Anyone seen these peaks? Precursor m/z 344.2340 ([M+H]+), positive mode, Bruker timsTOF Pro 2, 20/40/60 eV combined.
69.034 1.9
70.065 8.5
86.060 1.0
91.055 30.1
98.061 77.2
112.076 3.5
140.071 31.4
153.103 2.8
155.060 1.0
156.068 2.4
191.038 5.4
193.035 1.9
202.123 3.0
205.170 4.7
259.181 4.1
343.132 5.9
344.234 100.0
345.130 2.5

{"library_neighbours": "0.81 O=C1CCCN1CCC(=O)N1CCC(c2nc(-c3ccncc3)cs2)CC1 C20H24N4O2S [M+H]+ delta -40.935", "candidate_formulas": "C20H29N3O2 (+2.2 ppm), C15H30ClN7 (+4.7 ppm), C16H25N9 (+10.0 ppm); 21 CHNOPSFCl formulas within 10 ppm", "formula": "C20H29N3O2", "rdbe": "8", "groups": "amide, lactam, tertiary amine, benzene ring", "smiles": "CC1CN(Cc2ccccc2)CCCN1C(=O)CCN1CCCC1=O"}
